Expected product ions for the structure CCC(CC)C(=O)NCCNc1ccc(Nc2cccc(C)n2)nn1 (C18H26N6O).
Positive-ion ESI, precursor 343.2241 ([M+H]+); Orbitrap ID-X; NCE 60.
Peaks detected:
'41.0386' '64'
'43.0542' '147'
'44.0495' '148'
'71.0854' '314'
'72.0806' '41'
'100.1119' '102'
'142.1225' '499'
'185.0821' '999'
'202.1087' '188'
'228.1245' '494'
'245.1511' '46'
